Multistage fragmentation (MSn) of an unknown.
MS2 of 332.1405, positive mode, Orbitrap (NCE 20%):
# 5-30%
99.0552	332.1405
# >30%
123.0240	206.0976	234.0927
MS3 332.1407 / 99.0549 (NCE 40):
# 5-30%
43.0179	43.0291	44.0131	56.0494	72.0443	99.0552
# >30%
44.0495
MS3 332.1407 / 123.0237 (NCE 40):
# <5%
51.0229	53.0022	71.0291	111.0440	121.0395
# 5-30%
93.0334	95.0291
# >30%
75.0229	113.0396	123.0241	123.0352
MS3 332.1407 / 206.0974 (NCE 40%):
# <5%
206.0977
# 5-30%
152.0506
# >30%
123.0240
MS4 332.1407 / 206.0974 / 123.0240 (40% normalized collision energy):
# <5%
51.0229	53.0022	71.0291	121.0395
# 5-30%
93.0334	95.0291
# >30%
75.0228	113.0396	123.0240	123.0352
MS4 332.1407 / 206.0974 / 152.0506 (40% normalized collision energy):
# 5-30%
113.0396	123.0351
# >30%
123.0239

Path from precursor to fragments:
C17H19FN3O3+, minus C13H12FNO2 gives C4H7N2O+
C17H19FN3O3+, minus C10H15N3O2 gives C7H4FO+
C17H19FN3O3+, minus C5H6N2O2 gives C12H13FNO+, minus C5H9N gives C7H4FO+
C17H19FN3O3+, minus C5H6N2O2 gives C12H13FNO+, minus C4H6 gives C8H7FNO+
Which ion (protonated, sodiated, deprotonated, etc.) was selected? [M+H]+. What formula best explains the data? C17H18FN3O3. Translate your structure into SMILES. Cc1cc(NC(=O)C2CCN(C(=O)c3ccccc3F)CC2)no1. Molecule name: 1-(2-fluorobenzoyl)-N-(5-methyl-1,2-oxazol-3-yl)piperidine-4-carboxamide.
